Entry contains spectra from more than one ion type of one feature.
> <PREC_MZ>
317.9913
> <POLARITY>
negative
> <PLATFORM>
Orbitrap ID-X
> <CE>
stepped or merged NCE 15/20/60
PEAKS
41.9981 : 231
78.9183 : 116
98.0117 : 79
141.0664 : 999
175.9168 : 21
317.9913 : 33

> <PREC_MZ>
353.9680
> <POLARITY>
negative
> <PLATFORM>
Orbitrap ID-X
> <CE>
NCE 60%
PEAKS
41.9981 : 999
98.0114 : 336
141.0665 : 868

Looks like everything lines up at 318.9986 from 317.9913 as [M-H]-, 318.9986 from 353.9680 as [M+Cl]- neutral.
{"formula": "C10H14BrN3O2S", "fragments": "from the [M-H]- precursor, 141.0664 C6H9N2O2-; 98.0117 C3H2N2O2-; 78.9183 Br-; 41.9981 CNO-", "smiles": "CC(C)C(NC(=O)Nc1cscc1Br)C(N)=O"}
